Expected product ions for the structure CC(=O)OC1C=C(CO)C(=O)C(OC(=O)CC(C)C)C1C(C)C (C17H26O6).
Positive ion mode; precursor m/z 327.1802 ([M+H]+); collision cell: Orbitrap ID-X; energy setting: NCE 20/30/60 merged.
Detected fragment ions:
57.0697	0.33
67.0539	0.11
85.0644	0.18
91.0540	0.10
95.0489	0.20
119.0855	0.06
123.0438	0.40
137.0960	0.15
150.0676	0.07
165.0911	1.00
183.1020	0.07
207.1021	0.17
